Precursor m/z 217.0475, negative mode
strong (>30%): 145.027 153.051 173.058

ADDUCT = [M-H]-
FORMULA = C10H9F3O2
SMILES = CC(C(=O)O)c1ccc(C(F)(F)F)cc1
INSTRUMENT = Orbitrap ID-X
COLLISION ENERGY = NCE 30
